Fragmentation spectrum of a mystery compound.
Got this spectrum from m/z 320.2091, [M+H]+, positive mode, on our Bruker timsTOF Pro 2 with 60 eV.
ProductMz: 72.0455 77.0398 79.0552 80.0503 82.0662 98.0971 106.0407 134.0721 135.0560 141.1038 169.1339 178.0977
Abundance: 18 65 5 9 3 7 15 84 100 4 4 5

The [M+H]+ assignment implies a neutral mass of 320.2091 - 1.0073 = 319.2018 Da.
Formula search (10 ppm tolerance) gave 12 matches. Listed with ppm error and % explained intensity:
C13H26FN5O3 -0.5 ppm, 98%
C16H25N5O2 +3.1 ppm, 100%
C21H25N3 -9.5 ppm, 59%
Rather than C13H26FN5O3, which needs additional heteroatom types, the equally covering C16H25N5O2 is selected (+3.1 ppm, RDBE 7).
What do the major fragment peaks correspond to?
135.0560 C7H7N2O+, loss of C9H19N3O
134.0721 C7H8N3+, loss of C9H18N2O2
106.0407 C5H4N3+, loss of C11H22N2O2
80.0503 C5H6N+, loss of C11H20N4O2
72.0455 C3H6NO+, loss of C13H20N4O
Our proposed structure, CN(C)C(=O)N1CCN(C(=O)c2cc(C3CC3)[nH]n2)C(C)(C)C1, matches the formula C16H25N5O2.
Some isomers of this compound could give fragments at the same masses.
